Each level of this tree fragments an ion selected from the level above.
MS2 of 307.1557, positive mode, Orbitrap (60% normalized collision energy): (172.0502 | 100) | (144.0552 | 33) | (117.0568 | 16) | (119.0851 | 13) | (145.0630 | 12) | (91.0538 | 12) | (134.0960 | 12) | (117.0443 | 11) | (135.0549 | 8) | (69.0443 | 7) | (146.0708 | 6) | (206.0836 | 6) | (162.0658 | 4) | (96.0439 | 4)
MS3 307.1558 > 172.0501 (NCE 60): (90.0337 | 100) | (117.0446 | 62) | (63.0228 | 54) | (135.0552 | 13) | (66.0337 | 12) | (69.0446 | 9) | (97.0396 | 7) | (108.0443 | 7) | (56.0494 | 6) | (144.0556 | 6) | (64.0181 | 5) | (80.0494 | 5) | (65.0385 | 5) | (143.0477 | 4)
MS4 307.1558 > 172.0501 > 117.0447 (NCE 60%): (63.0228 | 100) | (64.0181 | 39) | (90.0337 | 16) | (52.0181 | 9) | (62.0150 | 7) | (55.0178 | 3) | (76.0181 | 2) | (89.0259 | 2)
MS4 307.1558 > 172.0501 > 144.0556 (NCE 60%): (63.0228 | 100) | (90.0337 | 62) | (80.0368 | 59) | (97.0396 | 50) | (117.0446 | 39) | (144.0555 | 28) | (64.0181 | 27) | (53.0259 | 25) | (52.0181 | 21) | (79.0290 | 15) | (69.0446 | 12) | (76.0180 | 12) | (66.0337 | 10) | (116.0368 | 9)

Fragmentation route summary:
C18H19N4O+ -(C9H13N)-> C9H6N3O+ -(C2HNO)-> C7H5N2+
C18H19N4O+ -(C9H13N)-> C9H6N3O+ -(CO)-> C8H6N3+
1. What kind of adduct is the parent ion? [M+H]+
2. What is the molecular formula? C18H18N4O
3. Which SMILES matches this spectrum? Cc1cc(C)cc(C)c1NC(=O)c1ccc(-n2cccn2)nc1
4. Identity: N-mesityl-6-(1H-pyrazol-1-yl)nicotinamide
